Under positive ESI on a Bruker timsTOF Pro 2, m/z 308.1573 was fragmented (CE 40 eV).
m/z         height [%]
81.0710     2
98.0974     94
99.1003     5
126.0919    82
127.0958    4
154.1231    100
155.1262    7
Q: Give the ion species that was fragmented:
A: [M+H]+
Q: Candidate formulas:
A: C16H19F2N3O (+1.3 ppm), C11H17N9O2 (-1.6 ppm), C15H24ClF2NO (-4.6 ppm), C13H23F2N3OS (-9.7 ppm); 21 CHNOPSFCl formulas within 10 ppm
Q: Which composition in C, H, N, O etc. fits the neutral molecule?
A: C16H19F2N3O
Q: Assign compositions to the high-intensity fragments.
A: 154.1231 C9H16NO+, 126.0919 C7H12NO+, 98.0974 C6H12N+
Q: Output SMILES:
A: C(CCN1CCCCCC1=O)Nc1c(F)cc(C#N)cc1F
